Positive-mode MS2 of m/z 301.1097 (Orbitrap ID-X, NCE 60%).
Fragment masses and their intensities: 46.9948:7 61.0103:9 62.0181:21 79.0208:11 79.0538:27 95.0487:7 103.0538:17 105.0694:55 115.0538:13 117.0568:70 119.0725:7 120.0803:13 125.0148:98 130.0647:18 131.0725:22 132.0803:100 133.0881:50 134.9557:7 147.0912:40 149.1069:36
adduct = [M+H]+
neutral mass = 300.1029
fragments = 147.0912 C9H11N2+; 133.0881 C9H11N+; 132.0803 C9H10N+; 125.0148 C7H6Cl+; 117.0568 C8H7N+
diagnostic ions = 125.0148 = chlorobenzyl
formula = C17H17ClN2O
rdbe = 10
smiles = n1cc(CNC(=O)Cc2ccc(Cl)cc2)cc(C2CC2)c1
